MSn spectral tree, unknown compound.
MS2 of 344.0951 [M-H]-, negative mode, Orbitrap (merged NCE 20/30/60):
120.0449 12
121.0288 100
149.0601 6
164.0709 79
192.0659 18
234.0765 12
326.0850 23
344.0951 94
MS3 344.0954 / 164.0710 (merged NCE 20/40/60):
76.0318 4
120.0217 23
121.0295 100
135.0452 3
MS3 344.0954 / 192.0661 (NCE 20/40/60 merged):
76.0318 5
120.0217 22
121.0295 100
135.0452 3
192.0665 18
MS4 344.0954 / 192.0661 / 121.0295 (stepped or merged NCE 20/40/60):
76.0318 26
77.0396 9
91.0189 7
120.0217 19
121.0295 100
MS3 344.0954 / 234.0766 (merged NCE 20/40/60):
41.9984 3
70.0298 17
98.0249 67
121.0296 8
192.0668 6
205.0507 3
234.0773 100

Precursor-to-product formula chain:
C18H18NO4S-, minus C9H8O2S gives C9H10NO2-
C18H18NO4S-, minus C8H8OS gives C10H10NO3-, minus C3H5NO gives C7H5O2-
C18H18NO4S-, minus C6H6S gives C12H12NO4-
Formula	C18H19NO4S
Smiles	OC1(CNC(=O)c2ccc(C(=O)OC)cc2)CCCc2sccc21
